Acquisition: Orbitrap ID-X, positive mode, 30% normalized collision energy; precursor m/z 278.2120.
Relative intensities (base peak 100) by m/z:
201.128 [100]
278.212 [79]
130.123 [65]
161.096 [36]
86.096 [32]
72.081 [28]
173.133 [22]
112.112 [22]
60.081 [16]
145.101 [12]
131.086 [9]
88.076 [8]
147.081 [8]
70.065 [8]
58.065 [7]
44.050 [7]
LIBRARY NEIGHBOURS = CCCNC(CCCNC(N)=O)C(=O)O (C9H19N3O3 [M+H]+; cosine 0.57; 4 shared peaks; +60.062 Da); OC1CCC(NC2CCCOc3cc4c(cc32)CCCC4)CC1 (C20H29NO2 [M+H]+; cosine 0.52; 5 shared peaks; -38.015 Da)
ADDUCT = [M+H]+
FORMULA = C17H27NO2
RDBE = 5
CLASS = Benzenoids / Indanes
SMILES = Cc1ccc(OCC(O)C(C)NC(C)C)c2c1CCC2
NAME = Zenidolol
